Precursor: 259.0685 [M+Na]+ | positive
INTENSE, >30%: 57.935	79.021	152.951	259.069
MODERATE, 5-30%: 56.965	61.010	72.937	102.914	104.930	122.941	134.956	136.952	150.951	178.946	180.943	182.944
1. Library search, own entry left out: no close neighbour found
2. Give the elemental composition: C11H12N2O4
3. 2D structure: COc1ccc(C(=O)O)cc1N1CCNC1=O
4. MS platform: Orbitrap ID-X, MSn scans merged into one pseudo-MS2
5. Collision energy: NCE 20/30/40/60 merged
